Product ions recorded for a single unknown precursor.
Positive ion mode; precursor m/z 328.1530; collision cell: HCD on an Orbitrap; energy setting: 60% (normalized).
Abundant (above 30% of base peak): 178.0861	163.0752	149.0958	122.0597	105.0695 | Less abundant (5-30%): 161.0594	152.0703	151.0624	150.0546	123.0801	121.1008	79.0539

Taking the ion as [M+H]+, the neutral mass is 328.1530 - 1.0073 = 327.1457 Da.
Of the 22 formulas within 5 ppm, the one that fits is C19H21NO4 (-4.1 ppm, RDBE 10).
Fragment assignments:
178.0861 C10H12NO2+, loss of C9H10O2
163.0752 C10H11O2+, loss of C9H11NO2
149.0958 C10H13O+, loss of C9H9NO3
122.0597 C7H8NO+, loss of C12H14O3
105.0695 C8H9+, loss of C11H13NO4
Parts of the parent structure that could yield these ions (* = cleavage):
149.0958 *C(C)Oc1cc(C)cc(C)c1
105.0695 *c1cc(C)cc(C)c1
Note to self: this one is c1c(C)cc(C)cc1OC(C)C(=O)Nc1ccc2c(c1)OCCO2, C19H21NO4.
